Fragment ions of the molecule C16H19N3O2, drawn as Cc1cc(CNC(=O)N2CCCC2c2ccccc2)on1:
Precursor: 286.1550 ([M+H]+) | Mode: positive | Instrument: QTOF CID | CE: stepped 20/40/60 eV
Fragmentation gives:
70.065 : 13 C4H8N+; 91.055 : 84 C7H7+; 96.045 : 15 C5H6NO+; 105.034 : 12; 115.055 : 10 C9H7+; 116.062 : 16 C9H8+; 129.070 : 13 C10H9+; 131.086 : 100 C10H11+; 139.051 : 13 C6H7N2O2+; 148.113 : 11 C10H14N+; 174.092 : 56 C11H12NO+; 286.155 : 49 C16H20N3O2+
Collision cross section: 165.7
